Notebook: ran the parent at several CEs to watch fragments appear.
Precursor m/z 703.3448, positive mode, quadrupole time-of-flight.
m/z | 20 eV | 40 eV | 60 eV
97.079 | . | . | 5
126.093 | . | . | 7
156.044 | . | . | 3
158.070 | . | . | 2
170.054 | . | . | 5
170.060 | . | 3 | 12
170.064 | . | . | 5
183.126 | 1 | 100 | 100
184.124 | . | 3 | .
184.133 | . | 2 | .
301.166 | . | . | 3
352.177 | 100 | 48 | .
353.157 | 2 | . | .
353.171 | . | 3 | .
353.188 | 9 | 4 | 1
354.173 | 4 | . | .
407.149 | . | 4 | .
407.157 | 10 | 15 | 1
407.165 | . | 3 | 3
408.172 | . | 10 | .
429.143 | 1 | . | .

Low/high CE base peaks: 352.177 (C19H22N5O2+) / 183.126 (C8H15N4O+).
Which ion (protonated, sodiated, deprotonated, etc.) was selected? [2M+H]+. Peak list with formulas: 352.177 C19H22N5O2+, 183.126 C8H15N4O+, 170.060 C11H8NO+. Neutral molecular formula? C19H21N5O2. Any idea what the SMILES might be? O(C)C1CN(C(=O)c2c[nH]cc2-c2ccccc2)CC1c1cn(C)nn1.
